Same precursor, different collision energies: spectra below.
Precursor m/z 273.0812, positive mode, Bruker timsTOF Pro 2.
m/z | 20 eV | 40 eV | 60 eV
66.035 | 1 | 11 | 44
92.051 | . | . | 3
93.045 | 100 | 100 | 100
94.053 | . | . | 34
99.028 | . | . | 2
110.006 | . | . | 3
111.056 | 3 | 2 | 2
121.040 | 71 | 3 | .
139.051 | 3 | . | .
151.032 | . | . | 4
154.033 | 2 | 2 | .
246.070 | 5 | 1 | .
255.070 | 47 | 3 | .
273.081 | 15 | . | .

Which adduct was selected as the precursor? [M+H]+. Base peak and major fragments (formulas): 255.070 C13H11N4S+; 121.040 C6H5N2O+; 94.053 C5H6N2+; 93.045 C5H5N2+. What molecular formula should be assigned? C13H12N4OS. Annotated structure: Cc1cnc(C(=O)Nc2sc(C)c(C)c2C#N)cn1. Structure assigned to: N-(3-cyano-4,5-dimethylthiophen-2-yl)-5-methylpyrazine-2-carboxamide.
